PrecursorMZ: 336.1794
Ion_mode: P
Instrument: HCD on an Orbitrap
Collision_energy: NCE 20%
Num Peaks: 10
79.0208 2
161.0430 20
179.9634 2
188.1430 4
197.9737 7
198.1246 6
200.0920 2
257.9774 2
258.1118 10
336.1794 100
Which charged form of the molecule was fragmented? [M+Na]+. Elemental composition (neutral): C17H23N5O. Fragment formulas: 198.1246 C12H17NNa+, 161.0430 C5H6N4NaO+. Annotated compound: N-(1,5-dimethyl-1H-1,2,4-triazol-3-yl)-3-(2,4-dimethylphenyl)pyrrolidine-1-carboxamide. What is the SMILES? Cc1ccc(C2CCN(C(=O)Nc3nc(C)n(C)n3)C2)c(C)c1.
